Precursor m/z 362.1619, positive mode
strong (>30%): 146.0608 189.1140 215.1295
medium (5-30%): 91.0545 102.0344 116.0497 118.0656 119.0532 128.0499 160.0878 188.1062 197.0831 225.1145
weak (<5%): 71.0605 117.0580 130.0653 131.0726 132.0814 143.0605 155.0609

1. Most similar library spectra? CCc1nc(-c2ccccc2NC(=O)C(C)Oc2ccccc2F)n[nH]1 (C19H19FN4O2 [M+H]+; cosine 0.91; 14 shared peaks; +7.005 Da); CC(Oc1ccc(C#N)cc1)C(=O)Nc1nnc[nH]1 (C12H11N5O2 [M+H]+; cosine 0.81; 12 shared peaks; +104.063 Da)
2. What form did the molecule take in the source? [M+H]+
3. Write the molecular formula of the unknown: C20H19N5O2
4. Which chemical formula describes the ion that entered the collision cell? C20H20N5O2+
5. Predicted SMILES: CCc1n[nH]c(-c2ccccc2NC(=O)C(C)Oc2ccc(C#N)cc2)n1
6. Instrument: Bruker timsTOF Pro 2
7. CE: 40 eV
8. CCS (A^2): 186.1
